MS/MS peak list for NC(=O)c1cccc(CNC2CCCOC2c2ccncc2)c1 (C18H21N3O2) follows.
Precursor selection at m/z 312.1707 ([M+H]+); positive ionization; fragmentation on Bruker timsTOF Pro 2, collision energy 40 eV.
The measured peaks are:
79.054   0.028
91.054   0.030
92.050   0.041
106.065   0.095
119.049   0.259
134.061   1.000
188.107   0.042
203.118   0.048
CCS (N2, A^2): 165.3
